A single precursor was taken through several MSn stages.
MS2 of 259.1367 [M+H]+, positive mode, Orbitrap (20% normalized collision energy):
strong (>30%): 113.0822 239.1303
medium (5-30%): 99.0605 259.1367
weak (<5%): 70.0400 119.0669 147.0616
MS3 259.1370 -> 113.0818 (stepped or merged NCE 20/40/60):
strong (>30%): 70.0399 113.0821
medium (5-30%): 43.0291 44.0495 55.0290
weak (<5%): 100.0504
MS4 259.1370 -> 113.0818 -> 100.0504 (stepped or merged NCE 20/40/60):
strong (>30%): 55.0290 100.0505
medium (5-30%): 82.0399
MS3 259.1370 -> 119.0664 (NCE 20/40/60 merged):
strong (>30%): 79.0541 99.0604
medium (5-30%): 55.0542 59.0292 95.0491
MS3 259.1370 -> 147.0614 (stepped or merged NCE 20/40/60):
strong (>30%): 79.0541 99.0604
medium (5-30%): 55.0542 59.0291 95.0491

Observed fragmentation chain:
C11H17F2N4O+ -(C7H8F2O)-> C4H9N4+
C11H17F2N4O+ -(C5H8N4O)-> C6H9F2+
C11H17F2N4O+ -(C4H8N4)-> C7H9F2O+
Empirical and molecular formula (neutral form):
C11H16F2N4O
Tentative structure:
[nH]1ncnc1CN(C)C(=O)C1CCC(F)(F)CC1
